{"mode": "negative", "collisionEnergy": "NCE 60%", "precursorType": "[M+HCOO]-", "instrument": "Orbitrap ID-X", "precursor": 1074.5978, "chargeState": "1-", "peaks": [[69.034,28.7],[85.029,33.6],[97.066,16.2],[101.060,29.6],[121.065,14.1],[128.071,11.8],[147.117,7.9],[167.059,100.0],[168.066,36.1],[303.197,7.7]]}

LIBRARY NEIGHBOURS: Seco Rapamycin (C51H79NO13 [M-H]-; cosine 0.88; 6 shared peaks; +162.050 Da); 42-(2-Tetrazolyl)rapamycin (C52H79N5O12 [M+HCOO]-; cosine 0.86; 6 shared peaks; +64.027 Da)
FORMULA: C56H87NO16
PRECURSOR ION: C57H88NO18-
FRAGMENTS: 101.060 C5H9O2-; 85.029 C4H5O2-; 69.034 C4H5O-
NAME: Temsirolimus
SMILES: COC1CC2CCC(C)C(O)(O2)C(=O)C(=O)N2CCCCC2C(=O)OC(C(C)CC2CCC(OC(=O)C(C)(CO)CO)C(OC)C2)CC(=O)C(C)C=C(C)C(O)C(OC)C(=O)C(C)CC(C)C=CC=CC=C1C
